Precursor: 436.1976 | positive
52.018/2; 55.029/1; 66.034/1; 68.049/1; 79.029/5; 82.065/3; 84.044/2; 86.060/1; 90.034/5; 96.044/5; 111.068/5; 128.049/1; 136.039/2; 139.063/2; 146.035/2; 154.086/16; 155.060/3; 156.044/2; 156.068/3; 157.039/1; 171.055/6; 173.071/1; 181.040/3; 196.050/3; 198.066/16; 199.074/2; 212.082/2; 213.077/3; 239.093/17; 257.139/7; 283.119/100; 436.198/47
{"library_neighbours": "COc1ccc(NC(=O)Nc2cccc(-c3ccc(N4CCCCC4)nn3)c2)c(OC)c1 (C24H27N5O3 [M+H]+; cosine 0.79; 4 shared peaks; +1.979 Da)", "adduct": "[M+H]+", "formula": "C23H25N5O4", "groups": "methoxy; urea; benzene ring; morpholine", "smiles": "COc1cc(NC(=O)Nc2cccc(-c3ccc(N4CCOCC4)nn3)c2)cc(OC)c1", "name": "3-(3,5-DIMETHOXYPHENYL)-1-{3-[6-(MORPHOLIN-4-YL)PYRIDAZIN-3-YL]PHENYL}UREA", "instrument": "Orbitrap ID-X, MSn scans merged into one pseudo-MS2", "collision_energy": "stepped or merged NCE 20/40/45/60"}
